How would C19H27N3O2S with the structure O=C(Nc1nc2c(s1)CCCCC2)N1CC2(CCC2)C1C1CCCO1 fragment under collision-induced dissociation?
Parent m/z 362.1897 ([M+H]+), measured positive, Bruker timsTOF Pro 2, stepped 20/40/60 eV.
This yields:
81.071; 5% | 91.055; 3% | 93.071; 4% |
109.066; 6% | 151.113; 11% | 168.140; 48% |
169.081; 13% | 195.060; 100% | 362.190; 80%
CCS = 188.9
